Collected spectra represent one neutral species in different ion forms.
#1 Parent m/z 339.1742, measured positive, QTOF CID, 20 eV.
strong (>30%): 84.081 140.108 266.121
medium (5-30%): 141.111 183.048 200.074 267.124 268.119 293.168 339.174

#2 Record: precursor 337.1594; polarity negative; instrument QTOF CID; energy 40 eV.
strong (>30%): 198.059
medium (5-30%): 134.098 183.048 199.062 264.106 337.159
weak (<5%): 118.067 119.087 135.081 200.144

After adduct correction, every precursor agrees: 338.1669 from 339.1742 as [M+H]+, 338.1667 from 337.1594 as [M-H]-.
- Chemical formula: C17H26N2O3S
- Identify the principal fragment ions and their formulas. from the [M+H]+ precursor, 293.168 C16H25N2OS+; 266.121 C14H20NO2S+; 183.048 C9H11O2S+; 140.108 C8H14NO+; 84.081 C5H10N+
- Name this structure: N-ethyl-1-[4-(propan-2-yl)benzenesulfonamido]cyclopentane-1-carboxamide
- Proposed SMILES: CCNC(=O)C1(NS(=O)(=O)c2ccc(C(C)C)cc2)CCCC1
